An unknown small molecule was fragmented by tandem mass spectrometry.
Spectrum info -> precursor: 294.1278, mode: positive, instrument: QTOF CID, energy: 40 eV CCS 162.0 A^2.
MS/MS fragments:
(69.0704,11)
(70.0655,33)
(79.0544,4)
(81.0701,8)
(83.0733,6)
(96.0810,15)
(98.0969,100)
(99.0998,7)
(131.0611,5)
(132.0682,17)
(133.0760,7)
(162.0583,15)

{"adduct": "[M+H]+", "precursor_ion": "C14H20N3O2S+", "formula": "C14H19N3O2S", "rdbe": "7", "groups": "sulfonamide; benzene ring; imidazole", "smiles": "Cc1nc2ccccc2n1S(=O)(=O)N1CCCCCC1"}
